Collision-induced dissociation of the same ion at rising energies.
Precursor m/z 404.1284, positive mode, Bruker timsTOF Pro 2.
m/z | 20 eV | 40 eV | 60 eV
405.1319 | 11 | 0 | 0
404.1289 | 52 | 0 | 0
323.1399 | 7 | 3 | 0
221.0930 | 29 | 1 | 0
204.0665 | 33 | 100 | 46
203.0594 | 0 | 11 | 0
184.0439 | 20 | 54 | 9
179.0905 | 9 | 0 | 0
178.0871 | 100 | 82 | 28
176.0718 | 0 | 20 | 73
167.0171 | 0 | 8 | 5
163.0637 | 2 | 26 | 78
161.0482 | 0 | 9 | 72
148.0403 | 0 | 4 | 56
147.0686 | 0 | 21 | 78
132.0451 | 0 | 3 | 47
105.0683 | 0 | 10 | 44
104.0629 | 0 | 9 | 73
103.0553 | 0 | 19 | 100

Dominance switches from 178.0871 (C10H12NO2+) to 103.0553 (C8H7+) across the collision energy range.
ADDUCT	[M+H]+
FRAGMENTS	221.0930 C11H13N2O3+, 204.0665 C11H10NO3+, 184.0439 C8H10NO2S+, 178.0871 C10H12NO2+, 176.0718 C10H10NO2+, 163.0637 C9H9NO2+, 161.0482 C9H7NO2+, 147.0686 C9H9NO+
FORMULA	C19H21N3O5S
SMILES	COc1cc(OC)c2[nH]c(C(=O)NC(C)c3cccc(S(N)(=O)=O)c3)cc2c1
